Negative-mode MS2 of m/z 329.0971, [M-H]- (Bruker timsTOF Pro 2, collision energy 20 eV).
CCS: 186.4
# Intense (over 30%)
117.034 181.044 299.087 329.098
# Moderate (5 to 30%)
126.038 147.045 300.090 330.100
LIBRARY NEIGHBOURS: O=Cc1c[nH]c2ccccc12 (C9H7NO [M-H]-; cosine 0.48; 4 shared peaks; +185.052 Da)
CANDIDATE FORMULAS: C17H18N2O3S (+1.7 ppm), C11H20F2N2O5S (-5.2 ppm), C10H21ClFN4O3P (+6.0 ppm), C10H15FN8O2S (+6.4 ppm), C8H17F2N6O4P (+8.1 ppm); 74 CHNOPSFCl formulas within 10 ppm
FORMULA: C17H18N2O3S
FRAGMENTS: 299.087 C16H15N2O2S-; 181.044 C8H9N2OS-; 147.045 C9H7O2-; 126.038 C6H8NS-; 117.034 C8H5O-
SMILES: CC(C)c1csc(CNC(=O)c2oc3ccccc3c2CO)n1
